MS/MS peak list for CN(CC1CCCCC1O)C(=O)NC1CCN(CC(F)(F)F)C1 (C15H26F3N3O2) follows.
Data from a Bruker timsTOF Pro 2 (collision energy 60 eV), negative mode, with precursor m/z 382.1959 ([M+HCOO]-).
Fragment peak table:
97.065 [206] <C6H9O->
99.036 [39]
107.052 [78]
109.065 [160] <C7H9O->
109.069 [29]
140.108 [1000] <C8H14NO->
142.117 [34]
142.124 [185] <C8H16NO->
Collision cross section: 188.6
